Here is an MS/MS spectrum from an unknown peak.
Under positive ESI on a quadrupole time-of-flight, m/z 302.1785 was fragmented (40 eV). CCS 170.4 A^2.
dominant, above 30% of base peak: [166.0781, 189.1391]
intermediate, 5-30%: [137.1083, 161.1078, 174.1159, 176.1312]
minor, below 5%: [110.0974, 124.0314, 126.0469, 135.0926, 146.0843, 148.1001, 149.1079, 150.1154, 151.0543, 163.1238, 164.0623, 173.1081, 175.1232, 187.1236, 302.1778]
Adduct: [M+H]+
Formula: C16H20FN5
Name: 2-[1-(5-fluoropyrimidin-2-yl)pyrrolidin-2-yl]-1-methyl-4,5,6,7-tetrahydro-1H-1,3-benzodiazole
Smiles: Cn1c(C2CCCN2c2ncc(F)cn2)nc2c1CCCC2
